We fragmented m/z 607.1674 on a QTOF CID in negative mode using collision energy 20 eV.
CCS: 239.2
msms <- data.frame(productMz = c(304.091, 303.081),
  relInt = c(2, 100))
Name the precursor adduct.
[2M-H]-
Suggest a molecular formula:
C15H16N2O3S
